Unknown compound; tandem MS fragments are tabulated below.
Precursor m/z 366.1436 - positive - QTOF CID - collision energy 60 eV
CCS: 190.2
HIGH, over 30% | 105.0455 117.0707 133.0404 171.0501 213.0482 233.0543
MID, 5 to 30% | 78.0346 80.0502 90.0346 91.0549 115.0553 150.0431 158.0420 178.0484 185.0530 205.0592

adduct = [M+H]+
neutral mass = 365.1351
formula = C18H18F3N3O2
groups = urea, benzene ring, pyridine, trifluoromethyl
smiles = N(C(=O)NCc1ccnc(OCC(F)(F)F)c1)C1Cc2ccccc2C1
